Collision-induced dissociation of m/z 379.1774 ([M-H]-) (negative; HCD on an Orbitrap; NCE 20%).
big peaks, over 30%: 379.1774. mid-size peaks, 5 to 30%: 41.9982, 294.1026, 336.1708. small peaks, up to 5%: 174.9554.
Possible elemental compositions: C21H24N4O3 (-0.4 ppm), C18H28ClF3N2O (+1.2 ppm), C18H30F2O4S (+3.7 ppm), C21H27ClF2N2 (+4.2 ppm), C14H29FN6OS2 (+4.9 ppm); 34 CHNOPSFCl formulas within 5 ppm. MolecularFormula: C21H24N4O3. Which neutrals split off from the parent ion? CHNO (isocyanic acid) to 336.1708. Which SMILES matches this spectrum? NC(=O)NCc1ccc(C(=O)NCC2CC(=O)N(Cc3ccccc3)C2)cc1.
